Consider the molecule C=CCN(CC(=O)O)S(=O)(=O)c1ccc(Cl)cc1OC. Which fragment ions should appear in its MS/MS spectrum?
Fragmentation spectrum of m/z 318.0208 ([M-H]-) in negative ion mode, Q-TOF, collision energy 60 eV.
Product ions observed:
mz	norm. int.
136.0573	251
126.9960	999
111.0004	646
63.9624	606
